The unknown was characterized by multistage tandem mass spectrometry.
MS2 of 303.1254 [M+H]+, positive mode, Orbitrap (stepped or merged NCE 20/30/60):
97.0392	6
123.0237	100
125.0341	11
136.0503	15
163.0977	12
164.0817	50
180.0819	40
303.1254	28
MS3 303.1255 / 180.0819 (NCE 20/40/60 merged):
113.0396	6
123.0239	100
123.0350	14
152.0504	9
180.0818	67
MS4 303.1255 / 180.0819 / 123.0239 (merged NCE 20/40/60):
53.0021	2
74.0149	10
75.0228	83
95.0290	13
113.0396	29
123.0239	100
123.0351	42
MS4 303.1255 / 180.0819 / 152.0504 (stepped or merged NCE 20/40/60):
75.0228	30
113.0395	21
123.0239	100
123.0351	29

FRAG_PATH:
C15H16FN4O2+, minus C5H5N3O gives C10H11FNO+, minus C3H7N gives C7H4FO+
C15H16FN4O2+, minus C5H5N3O gives C10H11FNO+, minus C2H4 gives C8H7FNO+
{"formula": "C15H15FN4O2", "smiles": "O=C(NCCCNC(=O)c1ccccc1F)c1cnccn1", "name": "N-{3-[(2-fluorobenzoyl)amino]propyl}-2-pyrazinecarboxamide"}
